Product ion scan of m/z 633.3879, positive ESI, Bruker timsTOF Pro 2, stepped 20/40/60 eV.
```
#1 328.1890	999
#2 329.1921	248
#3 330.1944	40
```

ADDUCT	[2M+Na]+
FORMULA	C18H27NO3
RDBE	6
